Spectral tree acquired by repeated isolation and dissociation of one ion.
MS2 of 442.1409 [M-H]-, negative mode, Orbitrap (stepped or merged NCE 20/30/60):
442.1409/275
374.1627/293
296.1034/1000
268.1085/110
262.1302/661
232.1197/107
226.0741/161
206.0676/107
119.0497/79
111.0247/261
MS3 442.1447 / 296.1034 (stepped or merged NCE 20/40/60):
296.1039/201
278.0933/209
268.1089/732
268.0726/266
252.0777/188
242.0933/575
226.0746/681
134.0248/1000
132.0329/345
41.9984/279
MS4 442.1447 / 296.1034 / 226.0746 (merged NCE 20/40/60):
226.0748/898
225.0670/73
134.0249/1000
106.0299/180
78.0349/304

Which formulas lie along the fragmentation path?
C25H20N3O5-, minus C9H6O2 gives C16H14N3O3-, minus C3H4NO gives C13H10N2O2-
{"formula": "C25H21N3O5", "smiles": "CC1Oc2ccc(NC(=O)c3cccc(NC(=O)C4Cc5ccccc5O4)c3)cc2NC1=O"}
